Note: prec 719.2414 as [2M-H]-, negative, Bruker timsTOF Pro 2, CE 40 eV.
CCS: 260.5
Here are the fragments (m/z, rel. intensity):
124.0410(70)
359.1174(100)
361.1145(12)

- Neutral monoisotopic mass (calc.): 360.1241
- Chemical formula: C19H21ClN2O3
- Formula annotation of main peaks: 359.1174 C19H20ClN2O3-, 124.0410 C6H6NO2-
- Notes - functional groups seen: amide, benzene ring, pyridine, aryl chloride
- Canonical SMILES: Cc1cc(O)cc(=O)n1CCC(=O)NC(c1ccc(Cl)cc1)C1CC1
